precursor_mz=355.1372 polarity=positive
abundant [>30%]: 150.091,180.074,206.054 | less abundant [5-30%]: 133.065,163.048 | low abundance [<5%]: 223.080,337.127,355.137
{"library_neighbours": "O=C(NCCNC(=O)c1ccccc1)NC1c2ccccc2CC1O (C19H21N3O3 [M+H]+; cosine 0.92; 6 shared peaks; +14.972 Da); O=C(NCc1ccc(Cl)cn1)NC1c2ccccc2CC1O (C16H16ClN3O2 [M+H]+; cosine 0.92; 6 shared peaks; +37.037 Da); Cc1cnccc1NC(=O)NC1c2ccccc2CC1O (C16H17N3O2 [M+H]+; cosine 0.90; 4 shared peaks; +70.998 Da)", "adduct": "[M+H]+", "candidate_formulas": "C8H21F3N6O4S (+0.6 ppm), C16H17F3N4O2 (-1.2 ppm), C11H20F2N6O3S (+3.8 ppm), C17H22O8 (-4.4 ppm); 43 CHNOPSFCl formulas within 5 ppm", "formula": "C16H17F3N4O2", "fragments": "206.054 C7H7F3N3O+; 180.074 C6H9F3N3+; 163.048 C6H6F3N2+; 150.091 C9H12NO+; 133.065 C9H9O+", "smiles": "O=C(NCc1nccn1CC(F)(F)F)NC1c2ccccc2CC1O", "instrument": "Orbitrap ID-X", "collision_energy": "NCE 20%"}
